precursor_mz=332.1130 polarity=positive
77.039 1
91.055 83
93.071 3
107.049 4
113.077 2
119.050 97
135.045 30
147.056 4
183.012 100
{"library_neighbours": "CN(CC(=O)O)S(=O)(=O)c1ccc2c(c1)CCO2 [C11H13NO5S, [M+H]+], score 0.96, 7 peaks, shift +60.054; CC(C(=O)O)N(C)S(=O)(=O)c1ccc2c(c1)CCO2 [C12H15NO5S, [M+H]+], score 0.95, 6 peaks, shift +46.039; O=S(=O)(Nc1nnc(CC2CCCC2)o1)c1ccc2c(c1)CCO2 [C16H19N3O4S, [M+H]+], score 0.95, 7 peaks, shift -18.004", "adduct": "[M+H]+", "neutral_mass": "331.1054", "formula": "C15H19F2NO3S", "fragments": "183.012 C8H7O3S+, 107.049 C7H7O+, 91.055 C7H7+", "smiles": "N(CC1CCCCC1(F)F)S(=O)(=O)c1cccc2c1OCC2", "instrument": "Bruker timsTOF Pro 2", "collision_energy": "40 eV", "ccs": "169.2"}
